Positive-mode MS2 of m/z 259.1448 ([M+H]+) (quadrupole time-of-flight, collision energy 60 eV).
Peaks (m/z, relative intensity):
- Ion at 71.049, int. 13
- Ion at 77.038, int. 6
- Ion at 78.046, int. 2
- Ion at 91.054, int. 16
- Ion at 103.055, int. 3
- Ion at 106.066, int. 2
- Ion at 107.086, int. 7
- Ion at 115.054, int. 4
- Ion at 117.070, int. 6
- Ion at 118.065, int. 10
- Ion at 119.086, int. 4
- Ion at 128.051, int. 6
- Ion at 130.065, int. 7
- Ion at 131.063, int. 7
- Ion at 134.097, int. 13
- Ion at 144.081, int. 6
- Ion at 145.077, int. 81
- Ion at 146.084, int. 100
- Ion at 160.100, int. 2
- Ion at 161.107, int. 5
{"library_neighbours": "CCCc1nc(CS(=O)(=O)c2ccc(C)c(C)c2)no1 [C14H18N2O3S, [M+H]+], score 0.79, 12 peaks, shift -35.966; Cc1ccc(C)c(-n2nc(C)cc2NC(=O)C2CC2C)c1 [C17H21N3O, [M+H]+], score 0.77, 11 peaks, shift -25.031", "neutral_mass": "258.1368", "candidate_formulas": "C10H21F3N2S (-0.9 ppm), C15H18N2O2 (+2.7 ppm), C10H19ClN6 (+6.0 ppm), C9H20F2N2O4 (-6.2 ppm), C10H18F4N2O (+7.7 ppm); 13 CHNOPSFCl formulas within 10 ppm", "formula": "C15H18N2O2", "fragments": "161.107 C10H13N2+, 146.084 C9H10N2+, 145.077 C9H9N2+, 117.070 C9H9+, 107.086 C8H11+, 91.054 C7H7+, 77.038 C6H5+, 71.049 C4H7O+", "groups": "benzene ring", "smiles": "Cc1cc(C)cc(Cc2noc(C3CCCO3)n2)c1"}
